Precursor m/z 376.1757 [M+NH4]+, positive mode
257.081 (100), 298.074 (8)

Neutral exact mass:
358.1416
Which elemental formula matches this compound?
C20H22O6
Note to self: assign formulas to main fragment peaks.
257.081 C15H13O4+
Instrument:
Orbitrap ID-X
CE:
NCE 15%
